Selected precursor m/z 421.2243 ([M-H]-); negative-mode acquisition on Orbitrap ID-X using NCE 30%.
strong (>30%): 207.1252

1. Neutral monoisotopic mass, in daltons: 422.2318
2. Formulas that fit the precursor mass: C24H30N4O3 (-0.5 ppm), C17H30N10OS (-2.1 ppm), C19H39ClN4S2 (+2.6 ppm), C21H31FN4O4 (-3.2 ppm), C21H37ClF2N2S (-4.3 ppm); 40 CHNOPSFCl formulas within 5 ppm
3. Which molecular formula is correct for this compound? C24H30N4O3
4. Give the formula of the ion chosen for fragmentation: C24H29N4O3-
5. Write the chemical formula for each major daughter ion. 207.1252 C10H15N4O-
6. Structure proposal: CC(=O)Nc1cn[nH]c1C1CCCN(C(=O)Cc2coc3cc(C)c(C(C)C)cc23)C1
